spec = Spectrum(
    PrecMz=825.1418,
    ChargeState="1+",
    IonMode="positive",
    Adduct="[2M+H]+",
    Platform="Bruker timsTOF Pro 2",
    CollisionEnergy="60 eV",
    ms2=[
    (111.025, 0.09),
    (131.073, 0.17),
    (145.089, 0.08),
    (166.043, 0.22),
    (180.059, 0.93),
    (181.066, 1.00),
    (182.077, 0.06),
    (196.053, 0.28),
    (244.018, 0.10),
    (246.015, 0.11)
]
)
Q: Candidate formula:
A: C18H21ClN2O3S2
Q: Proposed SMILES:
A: CC1(C)CN(S(=O)(=O)c2ccc(CCNC(C)=O)s2)c2cccc(Cl)c21
